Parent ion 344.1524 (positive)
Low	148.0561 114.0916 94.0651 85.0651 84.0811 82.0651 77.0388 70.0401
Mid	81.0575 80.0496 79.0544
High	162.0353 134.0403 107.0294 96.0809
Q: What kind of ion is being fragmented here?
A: [M+H]+
Q: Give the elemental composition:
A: C17H18FN5O2
Q: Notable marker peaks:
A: 84.0811 = tetrahydropyridinium (piperidine type); 77.0388 = phenyl
Q: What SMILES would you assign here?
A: C1N(C(=O)c2cc3cc(F)ccc3[nH]2)CCCC1(O)Cn1ccnn1
Q: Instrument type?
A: Bruker timsTOF Pro 2
Q: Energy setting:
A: 60 eV
Q: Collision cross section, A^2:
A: 180.6
